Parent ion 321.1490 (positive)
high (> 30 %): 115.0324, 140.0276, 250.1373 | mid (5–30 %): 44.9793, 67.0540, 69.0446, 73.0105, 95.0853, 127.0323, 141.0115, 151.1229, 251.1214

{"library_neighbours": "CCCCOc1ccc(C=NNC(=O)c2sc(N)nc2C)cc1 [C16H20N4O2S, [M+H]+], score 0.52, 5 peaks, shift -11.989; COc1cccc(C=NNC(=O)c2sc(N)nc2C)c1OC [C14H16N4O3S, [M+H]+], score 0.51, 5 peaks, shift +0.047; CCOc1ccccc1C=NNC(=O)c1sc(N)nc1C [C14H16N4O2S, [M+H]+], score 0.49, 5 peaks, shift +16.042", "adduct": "[M+H]+", "neutral_mass": "320.1419", "candidate_formulas": "C14H20N6OS (-0.6 ppm), C15H26Cl2N2O (-1.5 ppm), C11H18F2N6O3 (+2.7 ppm), C16H21ClN4O (+4.2 ppm); 21 CHNOPSFCl formulas within 5 ppm", "formula": "C14H20N6OS", "precursor_ion": "C14H21N6OS+", "rdbe": "8", "groups": "amide; thiazole", "smiles": "n1cc(C)sc1NC(=O)CC1(Cn2cnnn2)CCCCC1", "instrument": "Orbitrap ID-X, MSn scans merged into one pseudo-MS2", "collision_energy": "stepped or merged NCE 20/30/40/60"}
